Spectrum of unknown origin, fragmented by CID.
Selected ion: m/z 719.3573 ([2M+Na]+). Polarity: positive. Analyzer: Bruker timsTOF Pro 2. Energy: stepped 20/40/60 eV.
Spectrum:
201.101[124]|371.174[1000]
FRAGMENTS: 201.101 C10H14N2NaO+
FORMULA: C22H24N2O2
RDBE: 12
GROUPS: amide; benzene ring
SMILES: NC(=O)CCN(Cc1ccccc1)C(=O)C1CC12CCc1ccccc12
